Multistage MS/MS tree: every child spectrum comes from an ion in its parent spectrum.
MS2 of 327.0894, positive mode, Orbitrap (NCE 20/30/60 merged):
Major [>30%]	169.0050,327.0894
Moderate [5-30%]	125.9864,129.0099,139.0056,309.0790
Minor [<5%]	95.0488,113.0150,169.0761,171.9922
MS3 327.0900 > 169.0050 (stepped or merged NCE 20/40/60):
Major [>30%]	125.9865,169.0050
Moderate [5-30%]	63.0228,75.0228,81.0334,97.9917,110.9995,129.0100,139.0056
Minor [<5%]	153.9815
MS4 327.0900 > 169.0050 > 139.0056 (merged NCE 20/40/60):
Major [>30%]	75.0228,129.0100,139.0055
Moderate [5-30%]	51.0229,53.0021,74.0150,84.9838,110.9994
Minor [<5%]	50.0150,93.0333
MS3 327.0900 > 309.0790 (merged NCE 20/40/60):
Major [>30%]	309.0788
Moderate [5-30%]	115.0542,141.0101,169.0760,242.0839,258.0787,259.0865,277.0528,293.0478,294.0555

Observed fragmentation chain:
C18H16ClN2O2+ -(C10H10N2)-> C8H6ClO2+
C18H16ClN2O2+ -(H2O)-> C18H14ClN2O+
- Determine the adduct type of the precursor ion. [M+H]+
- Formula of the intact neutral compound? C18H15ClN2O2
- Assigned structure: COc1ccc(Cl)cc1C(=O)Nc1cccc2ccc(C)nc12
